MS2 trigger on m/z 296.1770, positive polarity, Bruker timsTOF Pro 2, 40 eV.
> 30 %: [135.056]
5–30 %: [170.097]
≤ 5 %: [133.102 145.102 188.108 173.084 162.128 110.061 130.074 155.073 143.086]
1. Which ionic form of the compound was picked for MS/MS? [M+H]+
2. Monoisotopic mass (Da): 295.1685
3. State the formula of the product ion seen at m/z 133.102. C10H13+
4. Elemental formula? C18H21N3O
5. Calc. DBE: 10
6. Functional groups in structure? urea, benzene ring, pyridine
7. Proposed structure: Cc1cc(C)c2c(c1)CCN(C(=O)Nc1ccnc(C)c1)C2
8. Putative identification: 6,8-dimethyl-N-(2-methylpyridin-4-yl)-1,2,3,4-tetrahydroisoquinoline-2-carboxamide
